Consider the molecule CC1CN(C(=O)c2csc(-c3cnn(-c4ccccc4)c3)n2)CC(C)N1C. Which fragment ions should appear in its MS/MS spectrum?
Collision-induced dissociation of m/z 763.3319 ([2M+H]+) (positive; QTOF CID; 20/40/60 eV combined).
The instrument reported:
large: 382.1711 [C20H24N5OS+]
medium: 254.0396 [C13H8N3OS+] / 311.0964 [C16H15N4OS+] / 325.1121 [C17H17N4OS+]
CCS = 276.7
